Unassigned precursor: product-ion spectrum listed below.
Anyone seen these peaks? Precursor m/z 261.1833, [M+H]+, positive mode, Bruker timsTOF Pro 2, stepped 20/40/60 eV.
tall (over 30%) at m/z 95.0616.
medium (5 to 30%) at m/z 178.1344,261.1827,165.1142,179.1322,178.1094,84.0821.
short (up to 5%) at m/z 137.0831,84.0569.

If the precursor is [M+H]+, then M = 261.1833 - 1.0073 = 260.1760 Da.
At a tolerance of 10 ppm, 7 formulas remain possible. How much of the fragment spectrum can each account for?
C10H21FN6O -0.2 ppm, 68%
C13H20N6 +4.1 ppm, 97%
C17H24O2 -6.2 ppm, 19%
C10H24N6S -8.8 ppm, 68%
C12H24N2O4 +9.3 ppm, 17%
The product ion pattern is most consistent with C13H20N6 (mass error +4.1 ppm, RDBE 7).
With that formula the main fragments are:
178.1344 C10H16N3+, loss of C3H5N3
165.1142 C8H13N4+, loss of C5H8N2
137.0831 C6H9N4+, loss of C7H12N2
95.0616 C5H7N2+, loss of C8H14N4
84.0821 C5H10N+, loss of C8H11N5; tetrahydropyridinium (piperidine type)
Bond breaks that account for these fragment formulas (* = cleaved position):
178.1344 *C1CCCCN1Cc1ccnn1C
165.1142 *N1CCCCC1c1n[nH]c(C)n1
95.0616 *Cc1ccnn1C
84.0821 *C1CCCCN1*
Hit: 2-(5-methyl-1H-1,2,4-triazol-3-yl)-1-[(1-methyl-1H-pyrazol-5-yl)methyl]piperidine, C13H20N6, Cc1nc(C2CCCCN2Cc2ccnn2C)n[nH]1
